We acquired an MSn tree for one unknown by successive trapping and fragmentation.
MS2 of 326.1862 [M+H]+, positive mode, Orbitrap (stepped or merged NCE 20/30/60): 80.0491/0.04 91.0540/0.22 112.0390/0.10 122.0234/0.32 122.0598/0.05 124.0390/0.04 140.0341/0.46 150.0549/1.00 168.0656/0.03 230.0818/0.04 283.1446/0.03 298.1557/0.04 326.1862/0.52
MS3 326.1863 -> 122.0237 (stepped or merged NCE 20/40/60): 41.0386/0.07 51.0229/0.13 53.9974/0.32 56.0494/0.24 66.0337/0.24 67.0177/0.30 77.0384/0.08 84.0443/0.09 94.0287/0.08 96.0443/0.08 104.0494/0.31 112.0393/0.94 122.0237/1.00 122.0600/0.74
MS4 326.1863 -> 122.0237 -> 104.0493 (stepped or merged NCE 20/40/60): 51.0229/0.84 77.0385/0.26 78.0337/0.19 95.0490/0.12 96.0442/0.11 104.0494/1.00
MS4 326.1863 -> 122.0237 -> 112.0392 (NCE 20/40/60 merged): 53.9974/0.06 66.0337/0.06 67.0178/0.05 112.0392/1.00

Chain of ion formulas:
C19H24N3O2+ -(C13H20N2)-> C6H4NO2+
1. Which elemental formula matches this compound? C19H23N3O2
2. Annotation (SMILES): CCOc1ncccc1C(=O)N1CCN(Cc2ccccc2)CC1
